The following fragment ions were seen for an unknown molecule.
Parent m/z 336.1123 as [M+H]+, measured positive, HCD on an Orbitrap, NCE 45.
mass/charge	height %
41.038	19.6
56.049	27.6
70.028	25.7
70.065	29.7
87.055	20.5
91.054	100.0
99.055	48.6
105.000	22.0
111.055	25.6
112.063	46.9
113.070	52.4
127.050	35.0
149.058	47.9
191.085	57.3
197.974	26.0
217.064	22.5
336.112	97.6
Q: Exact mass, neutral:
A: 335.1052
Q: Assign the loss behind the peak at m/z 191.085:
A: C7H3N3O
Q: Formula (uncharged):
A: C14H17N5O3S
Q: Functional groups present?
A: amide; sulfonamide; piperazine; imidazole
Q: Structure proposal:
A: O=C(c1ccc2nccn2n1)N1CCN(S(=O)(=O)C2CC2)CC1
